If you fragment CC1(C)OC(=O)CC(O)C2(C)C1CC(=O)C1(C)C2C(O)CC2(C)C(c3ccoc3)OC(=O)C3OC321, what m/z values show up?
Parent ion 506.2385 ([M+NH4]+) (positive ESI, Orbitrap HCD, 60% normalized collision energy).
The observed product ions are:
105.0696,1.00 = C8H9+|161.0597,0.59 = C10H9O2+|95.0126,0.59 = C5H3O2+|95.0489,0.54 = C6H7O+|133.0645,0.35 = C9H9O+|69.0696,0.32 = C5H9+|91.0538,0.30 = C7H7+|135.0803,0.26 = C9H11O+|93.0696,0.26 = C7H9+|107.0854,0.25 = C8H11+|123.0806,0.24 = C8H11O+|119.0851,0.24 = C9H11+|67.0541,0.24 = C5H7+|121.0645,0.22 = C8H9O+|145.0643,0.22 = C10H9O+|157.1009,0.22 = C12H13+
